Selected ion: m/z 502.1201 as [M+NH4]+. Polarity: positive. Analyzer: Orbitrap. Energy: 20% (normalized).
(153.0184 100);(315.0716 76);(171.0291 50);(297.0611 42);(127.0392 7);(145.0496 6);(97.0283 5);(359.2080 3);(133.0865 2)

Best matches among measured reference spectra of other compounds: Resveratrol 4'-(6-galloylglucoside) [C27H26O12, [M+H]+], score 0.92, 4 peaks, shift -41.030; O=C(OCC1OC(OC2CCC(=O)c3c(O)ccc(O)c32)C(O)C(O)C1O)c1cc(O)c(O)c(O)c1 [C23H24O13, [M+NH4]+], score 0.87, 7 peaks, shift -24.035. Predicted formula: C20H20O14. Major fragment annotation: 315.0716 C13H15O9+, 297.0611 C13H13O8+, 171.0291 C7H7O5+, 153.0184 C7H5O4+, 127.0392 C6H7O3+. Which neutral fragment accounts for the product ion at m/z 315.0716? C7H9NO5. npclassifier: Shikimates and Phenylpropanoids; Phenolic acids (C6-C1); Gallotannins. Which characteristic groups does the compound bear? ester; phenol; alcohol; glycoside; benzene ring. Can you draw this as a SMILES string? O=C(OCC1OC(OC(=O)c2cc(O)c(O)c(O)c2)C(O)C(O)C1O)c1cc(O)c(O)c(O)c1. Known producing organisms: Phyllanthus emblica, Terminalia chebula, Vachellia tortilis, Vachellia nilotica and 4 more.
